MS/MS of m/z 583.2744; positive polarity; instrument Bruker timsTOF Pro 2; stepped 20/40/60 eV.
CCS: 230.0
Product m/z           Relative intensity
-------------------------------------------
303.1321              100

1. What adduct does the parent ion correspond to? [2M+Na]+
2. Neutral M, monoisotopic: 280.1423
3. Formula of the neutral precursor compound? C14H20N2O4
